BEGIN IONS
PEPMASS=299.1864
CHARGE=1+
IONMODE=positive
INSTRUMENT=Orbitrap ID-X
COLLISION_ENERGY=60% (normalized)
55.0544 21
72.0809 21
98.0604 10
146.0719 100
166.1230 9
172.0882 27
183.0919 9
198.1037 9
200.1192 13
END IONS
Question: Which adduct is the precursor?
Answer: [M+H]+
Question: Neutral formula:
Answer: C17H22N4O
Question: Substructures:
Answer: amide, aniline nitrogen, nitrile, pyridine, piperidine, pyrrolidine
Question: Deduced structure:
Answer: Cc1ccc(C#N)c(N2CCC(C(=O)N3CCCC3)CC2)n1
